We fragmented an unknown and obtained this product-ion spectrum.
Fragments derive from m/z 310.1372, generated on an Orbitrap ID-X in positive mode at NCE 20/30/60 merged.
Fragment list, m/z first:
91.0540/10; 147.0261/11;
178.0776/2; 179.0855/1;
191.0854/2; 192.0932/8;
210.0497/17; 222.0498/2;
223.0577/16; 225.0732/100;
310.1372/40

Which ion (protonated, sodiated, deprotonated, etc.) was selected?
[M+H]+
Deduce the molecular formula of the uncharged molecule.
C18H19N3S
Name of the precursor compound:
N-(6,11-dihydrodibenzo[b,e]thiepin-11-ylmethyl)-N-(4,5-dihydro-1H-imidazol-2-yl)amine
Molecular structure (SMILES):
c1ccc2c(c1)CSc1ccccc1C2CNC1=NCCN1
